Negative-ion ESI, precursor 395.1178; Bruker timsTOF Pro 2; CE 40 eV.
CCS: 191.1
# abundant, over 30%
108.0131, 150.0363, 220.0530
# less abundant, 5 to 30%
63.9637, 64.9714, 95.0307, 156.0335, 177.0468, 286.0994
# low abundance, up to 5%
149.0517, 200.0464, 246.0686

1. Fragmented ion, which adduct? [M-H]-
2. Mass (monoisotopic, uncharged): 396.1268
3. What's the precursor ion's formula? C17H20FN4O4S-
4. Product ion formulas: 286.0994 C15H13FN3O2-; 220.0530 C10H7FN3O2-; 108.0131 C2H6NO2S-; 95.0307 C6H4F-; 64.9714 HO2S-
5. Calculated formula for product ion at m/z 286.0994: C15H13FN3O2-
6. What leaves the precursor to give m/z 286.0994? C2H7NO2S
7. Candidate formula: C17H21FN4O4S
8. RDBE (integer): 9
9. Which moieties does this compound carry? amide, sulfonamide, benzene ring, piperidine, pyrazole, aryl fluoride
10. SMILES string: CN(C)S(=O)(=O)C1CCCN(C(=O)c2nn(-c3ccccc3F)cc2O)C1
